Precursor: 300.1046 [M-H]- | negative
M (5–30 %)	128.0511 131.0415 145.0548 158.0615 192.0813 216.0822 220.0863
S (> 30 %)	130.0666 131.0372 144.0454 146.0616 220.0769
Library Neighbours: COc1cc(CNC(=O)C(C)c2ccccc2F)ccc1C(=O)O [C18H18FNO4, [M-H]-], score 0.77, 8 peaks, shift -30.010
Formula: C17H16FNO3
Smiles: CC(C(=O)NCc1cccc(C(=O)O)c1)c1ccccc1F
Name: 3-{[2-(2-fluorophenyl)propanamido]methyl}benzoic acid
Instrument: Bruker timsTOF Pro 2
Collision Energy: 60 eV
Ccs: 170.9
